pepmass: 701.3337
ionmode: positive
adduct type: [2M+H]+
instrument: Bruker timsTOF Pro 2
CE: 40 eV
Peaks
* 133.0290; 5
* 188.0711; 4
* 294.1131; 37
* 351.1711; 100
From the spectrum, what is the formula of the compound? C21H22N2O3. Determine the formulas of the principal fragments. 351.1711 C21H23N2O3+; 294.1131 C18H16NO3+; 188.0711 C11H10NO2+; 133.0290 C8H5O2+. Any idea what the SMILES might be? COc1cccc2c1CN(C(=O)c1cccc(C(=O)NC3CC3)c1)CC2.
